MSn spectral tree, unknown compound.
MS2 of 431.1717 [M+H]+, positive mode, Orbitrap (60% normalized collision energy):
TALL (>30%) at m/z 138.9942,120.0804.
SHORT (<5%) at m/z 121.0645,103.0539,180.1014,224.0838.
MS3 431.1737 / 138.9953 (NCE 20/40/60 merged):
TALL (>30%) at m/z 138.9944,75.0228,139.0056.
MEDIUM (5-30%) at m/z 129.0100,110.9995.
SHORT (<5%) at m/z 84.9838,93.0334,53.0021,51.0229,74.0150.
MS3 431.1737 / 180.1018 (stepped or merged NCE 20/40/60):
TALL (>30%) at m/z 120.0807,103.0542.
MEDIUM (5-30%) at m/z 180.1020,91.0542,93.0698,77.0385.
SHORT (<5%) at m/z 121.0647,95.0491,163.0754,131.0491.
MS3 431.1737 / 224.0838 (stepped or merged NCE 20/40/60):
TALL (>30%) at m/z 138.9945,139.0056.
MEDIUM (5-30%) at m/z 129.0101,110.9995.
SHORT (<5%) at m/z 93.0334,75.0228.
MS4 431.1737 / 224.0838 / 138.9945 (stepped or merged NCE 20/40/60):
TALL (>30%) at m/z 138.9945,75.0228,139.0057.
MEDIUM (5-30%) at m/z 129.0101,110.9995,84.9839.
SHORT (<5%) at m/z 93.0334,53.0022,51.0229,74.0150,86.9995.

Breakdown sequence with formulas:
C23H28ClN2O4+, minus C16H24N2O3 gives C7H4ClO+
C23H28ClN2O4+, minus C13H14ClNO2 gives C10H14NO2+
C23H28ClN2O4+, minus C11H13NO3 gives C12H15ClNO+, minus C5H11N gives C7H4ClO+
Candidate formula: C23H27ClN2O4. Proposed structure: COC(=O)C(Cc1ccccc1)NC(=O)C(CC(C)C)NC(=O)c1ccc(Cl)cc1.
